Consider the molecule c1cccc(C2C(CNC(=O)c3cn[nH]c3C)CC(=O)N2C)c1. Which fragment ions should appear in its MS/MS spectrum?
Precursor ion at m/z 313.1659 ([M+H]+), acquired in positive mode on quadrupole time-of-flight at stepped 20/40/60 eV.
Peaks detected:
high (above 30% of base peak): 109.040 [C5H5N2O+]. mid (5-30%): 176.107 [C11H14NO+] / 205.134 [C12H17N2O+] / 313.166 [C17H21N4O2+]. low (below 5%): 82.029 [C4H4NO+] / 91.054 [C7H7+].
Ion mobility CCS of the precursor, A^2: 176.4
